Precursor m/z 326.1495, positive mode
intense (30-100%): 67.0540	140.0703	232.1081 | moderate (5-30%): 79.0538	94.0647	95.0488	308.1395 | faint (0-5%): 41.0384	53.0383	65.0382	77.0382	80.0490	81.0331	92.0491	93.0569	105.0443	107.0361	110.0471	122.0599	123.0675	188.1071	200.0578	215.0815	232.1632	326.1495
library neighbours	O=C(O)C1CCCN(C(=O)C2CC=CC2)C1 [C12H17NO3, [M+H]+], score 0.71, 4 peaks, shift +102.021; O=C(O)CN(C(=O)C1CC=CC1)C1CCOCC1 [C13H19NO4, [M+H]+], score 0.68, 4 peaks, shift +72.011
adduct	[M+H]+
neutral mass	325.1426
formula	C18H19N3O3
fragments	308.1395 C18H18N3O2+, 232.1081 C12H14N3O2+, 67.0540 C5H7+
neutral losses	H2O (water) to 308.1395
smiles	c1(OC)cccc(Cn2cccc(NC(=O)C3CC=CC3)c2=O)n1
instrument	Orbitrap ID-X
collision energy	NCE 20/30/60 merged
